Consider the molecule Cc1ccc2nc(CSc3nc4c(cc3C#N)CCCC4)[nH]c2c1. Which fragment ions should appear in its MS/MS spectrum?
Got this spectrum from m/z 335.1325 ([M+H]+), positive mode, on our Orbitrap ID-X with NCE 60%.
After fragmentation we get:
- 0-5%: 106.065 146.084 [C9H10N2+] 215.064 274.123 307.101 [C17H15N4S+]
- 5-30%: 118.065 203.064 [C11H11N2S+] 275.142 301.145 302.153 318.106 [C19H16N3S+] 320.109 [C18H16N4S+] 335.133 [C19H19N4S+]
- 30-100%: 145.076 [C9H9N2+]
